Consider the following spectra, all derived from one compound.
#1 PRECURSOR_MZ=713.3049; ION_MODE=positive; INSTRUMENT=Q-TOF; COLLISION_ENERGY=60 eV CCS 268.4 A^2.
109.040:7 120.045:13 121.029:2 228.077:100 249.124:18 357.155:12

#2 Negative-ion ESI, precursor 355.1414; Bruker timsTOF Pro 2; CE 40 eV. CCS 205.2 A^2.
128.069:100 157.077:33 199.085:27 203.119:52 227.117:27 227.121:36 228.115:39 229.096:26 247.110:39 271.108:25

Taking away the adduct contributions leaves 356.1488 from 713.3049 as [2M+H]+; 356.1487 from 355.1414 as [M-H]-.
1. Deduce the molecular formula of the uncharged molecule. C18H20N4O4
2. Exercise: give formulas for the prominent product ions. from the [M-H]- precursor, 247.110 C13H15N2O3-; 203.119 C12H15N2O-; 157.077 C10H9N2-
3. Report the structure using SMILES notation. Cc1cc(C(=O)Nc2ccc(C(=O)N3CCC(C(=O)O)CC3)cc2)n[nH]1
